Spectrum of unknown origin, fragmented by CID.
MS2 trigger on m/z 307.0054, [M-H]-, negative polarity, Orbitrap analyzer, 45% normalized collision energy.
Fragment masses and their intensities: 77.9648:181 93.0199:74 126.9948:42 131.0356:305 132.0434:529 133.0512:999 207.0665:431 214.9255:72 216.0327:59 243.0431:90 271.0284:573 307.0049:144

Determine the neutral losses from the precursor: ClH (hydrogen chloride) to 271.0284. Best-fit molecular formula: C12H9ClN4O2S. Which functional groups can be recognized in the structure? aniline nitrogen, sulfonamide, benzene ring, pyridine, aryl chloride. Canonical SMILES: O=S(=O)(Nc1cccn2ncnc12)c1ccccc1Cl.
